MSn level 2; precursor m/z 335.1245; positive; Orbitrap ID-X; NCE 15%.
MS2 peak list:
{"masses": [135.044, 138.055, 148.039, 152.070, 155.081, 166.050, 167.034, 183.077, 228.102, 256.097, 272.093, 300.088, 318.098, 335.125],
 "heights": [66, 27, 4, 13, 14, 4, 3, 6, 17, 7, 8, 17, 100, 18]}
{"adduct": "[M+H]+", "precursor_ion": "C16H19N2O6+", "fragments": "318.098 C16H16NO6+, 300.088 C16H14NO5+, 272.093 C15H14NO4+, 228.102 C14H14NO2+, 155.081 C7H11N2O2+, 152.070 C8H10NO2+, 138.055 C7H8NO2+, 135.044 C8H7O2+", "formula": "C16H18N2O6", "rdbe": "9", "class": "Amino acids, peptides, and analogues", "smiles": "COc1cccc(C(=O)NC2CC(N)(C(=O)O)C3C(C(=O)O)C23)c1"}
